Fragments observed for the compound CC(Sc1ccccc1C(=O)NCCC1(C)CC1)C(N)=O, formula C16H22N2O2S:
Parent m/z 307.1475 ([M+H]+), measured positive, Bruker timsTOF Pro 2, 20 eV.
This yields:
{"productMz": [180.048, 262.126, 208.043, 192.048, 234.095, 163.022, 152.017, 126.128, 290.122, 307.148, 225.069, 164.020, 237.070, 83.086],
 "intensity": [100, 48, 40, 36, 29, 14, 14, 10, 7, 6, 4, 4, 3, 3]}
CCS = 173.8
